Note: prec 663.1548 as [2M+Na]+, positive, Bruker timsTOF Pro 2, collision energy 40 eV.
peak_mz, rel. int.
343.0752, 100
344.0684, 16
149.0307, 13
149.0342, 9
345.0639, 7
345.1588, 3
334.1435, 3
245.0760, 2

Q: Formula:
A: C15H16N2O4S
Q: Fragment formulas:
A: 149.0342 C7H5N2O2+
Q: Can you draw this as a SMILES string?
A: CSc1ccc(C(CC(=O)O)NC(=O)c2cc(C)on2)cc1
